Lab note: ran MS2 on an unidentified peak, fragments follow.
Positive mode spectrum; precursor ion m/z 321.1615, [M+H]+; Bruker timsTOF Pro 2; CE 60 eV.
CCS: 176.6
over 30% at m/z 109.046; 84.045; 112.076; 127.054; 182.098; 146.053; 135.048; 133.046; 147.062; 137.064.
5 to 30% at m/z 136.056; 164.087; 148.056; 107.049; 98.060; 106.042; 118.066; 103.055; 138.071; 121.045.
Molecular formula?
C17H21FN2O3
Which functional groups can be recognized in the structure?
amide; lactam; benzene ring; morpholine; aryl fluoride
Structural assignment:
CCN1CC(C(=O)N2CCOC(c3cccc(F)c3)C2)CC1=O
